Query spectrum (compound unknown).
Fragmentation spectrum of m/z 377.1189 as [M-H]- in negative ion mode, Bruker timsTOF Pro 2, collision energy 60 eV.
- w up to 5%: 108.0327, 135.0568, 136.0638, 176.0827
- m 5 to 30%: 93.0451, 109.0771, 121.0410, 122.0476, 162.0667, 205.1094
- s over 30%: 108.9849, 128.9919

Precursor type [M-H]-; M(neutral) = 377.1189 + 1.0073 = 378.1262 Da.
132 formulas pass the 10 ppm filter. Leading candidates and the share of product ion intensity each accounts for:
C15H23FN2O6S +0.2 ppm, 100%
C18H20ClFN4O2 +0.8 ppm, 100%
C11H22N8O3S2 +1.4 ppm, 100%
C13H21Cl2FN8 +3.0 ppm, 100%
C14H18F4N6S +3.2 ppm, 100%
Both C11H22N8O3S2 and C18H20ClFN4O2 rationalize the MS/MS pattern to the same extent, and the correct formula is C18H20ClFN4O2 (+0.8 ppm, RDBE 10).
Working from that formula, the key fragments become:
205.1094 C10H13N4O-, loss of C8H6ClFO
176.0827 C9H10N3O-, loss of C9H9ClFNO
162.0667 C8H8N3O-, loss of C10H11ClFNO
135.0568 C7H7N2O-, loss of C11H12ClFN2O
128.9919 C6H3ClF-, loss of C12H16N4O2
121.0410 C6H5N2O-, loss of C12H14ClFN2O
109.0771 C6H9N2-, loss of C12H10ClFN2O2
108.9849 C6H2Cl-, loss of C12H17FN4O2
93.0451 C5H5N2-, loss of C13H14ClFN2O2
Pieces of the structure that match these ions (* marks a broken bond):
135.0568 *C(=O)c1cn[nH]c1C(C)C
128.9919 *c1ccc(Cl)cc1F
109.0771 *c1cn[nH]c1C(C)C
108.9849 *c1ccc(Cl)cc1*
We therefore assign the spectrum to CC(C)c1[nH]ncc1C(=O)N1CCN(C(=O)c2ccc(Cl)cc2F)CC1, a compound of formula C18H20ClFN4O2.
